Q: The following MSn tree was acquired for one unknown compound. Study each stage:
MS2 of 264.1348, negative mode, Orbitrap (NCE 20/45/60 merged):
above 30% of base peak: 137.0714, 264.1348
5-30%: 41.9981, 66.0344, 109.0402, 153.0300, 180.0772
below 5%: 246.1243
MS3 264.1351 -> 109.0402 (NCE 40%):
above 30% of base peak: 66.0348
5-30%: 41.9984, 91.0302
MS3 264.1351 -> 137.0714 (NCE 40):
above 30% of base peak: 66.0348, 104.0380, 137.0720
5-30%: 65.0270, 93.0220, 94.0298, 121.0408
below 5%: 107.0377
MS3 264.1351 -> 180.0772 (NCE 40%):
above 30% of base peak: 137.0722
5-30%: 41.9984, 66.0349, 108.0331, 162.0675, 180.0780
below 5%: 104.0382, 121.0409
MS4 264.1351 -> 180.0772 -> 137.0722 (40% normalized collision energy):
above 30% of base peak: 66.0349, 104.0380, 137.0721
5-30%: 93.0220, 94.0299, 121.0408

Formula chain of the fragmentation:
C13H18N3O3- -(C8H13NO2)-> C5H5N2O-
C13H18N3O3- -(C6H9NO2)-> C7H9N2O-
C13H18N3O3- -(C5H8O)-> C8H10N3O2- -(CHNO)-> C7H9N2O-
{"adduct": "[M-H]-", "formula": "C13H19N3O3", "smiles": "CN(CC1(O)CCCC1)C(=O)c1cc(C(N)=O)c[nH]1"}
